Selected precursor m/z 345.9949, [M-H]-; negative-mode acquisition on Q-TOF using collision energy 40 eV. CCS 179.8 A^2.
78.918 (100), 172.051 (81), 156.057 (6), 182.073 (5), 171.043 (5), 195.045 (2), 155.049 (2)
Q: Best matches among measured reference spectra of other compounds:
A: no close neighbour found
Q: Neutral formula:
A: C13H10BrN5O2
Q: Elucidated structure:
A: Cc1ccc(-n2cnnn2)cc1NC(=O)c1ccc(Br)o1
